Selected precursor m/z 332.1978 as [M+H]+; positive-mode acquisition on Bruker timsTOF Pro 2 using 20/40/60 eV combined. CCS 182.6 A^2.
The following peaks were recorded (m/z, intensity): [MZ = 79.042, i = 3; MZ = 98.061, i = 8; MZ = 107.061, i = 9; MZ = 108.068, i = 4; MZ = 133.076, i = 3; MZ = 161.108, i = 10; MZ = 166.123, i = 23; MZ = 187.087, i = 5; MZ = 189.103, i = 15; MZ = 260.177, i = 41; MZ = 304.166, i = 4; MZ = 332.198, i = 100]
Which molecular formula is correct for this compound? C18H25N3O3
MS2 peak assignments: 260.177 C15H22N3O+; 189.103 C11H13N2O+; 166.123 C10H16NO+
Best-matching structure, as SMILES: c1cncc(C(=O)OCC)c1N1CCC(C(=O)N2CCCC2)CC1
